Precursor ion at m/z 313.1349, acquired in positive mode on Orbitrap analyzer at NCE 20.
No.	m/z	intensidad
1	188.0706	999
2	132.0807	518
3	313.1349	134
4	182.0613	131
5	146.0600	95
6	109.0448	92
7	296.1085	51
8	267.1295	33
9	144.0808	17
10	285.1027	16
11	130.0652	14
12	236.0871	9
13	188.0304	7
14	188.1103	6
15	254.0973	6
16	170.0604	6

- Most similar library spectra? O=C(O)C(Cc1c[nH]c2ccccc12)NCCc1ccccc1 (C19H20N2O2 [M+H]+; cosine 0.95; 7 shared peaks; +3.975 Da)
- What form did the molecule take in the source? [M+H]+
- What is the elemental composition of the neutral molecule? C18H17FN2O2
- Which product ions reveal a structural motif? 109.0448 = fluorobenzyl
- Library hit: N-(2-fluorobenzyl)tryptophan
- Any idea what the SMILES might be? O=C(O)C(Cc1c[nH]c2ccccc12)NCc1ccccc1F
